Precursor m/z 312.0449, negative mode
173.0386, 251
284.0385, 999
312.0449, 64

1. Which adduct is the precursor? [M-H]-
2. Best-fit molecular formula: C15H9ClFN5
3. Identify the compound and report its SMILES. Fc1ccc2[nH]cc(-c3nnnn3-c3ccc(Cl)cc3)c2c1
4. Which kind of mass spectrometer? Orbitrap ID-X
5. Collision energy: NCE 20%
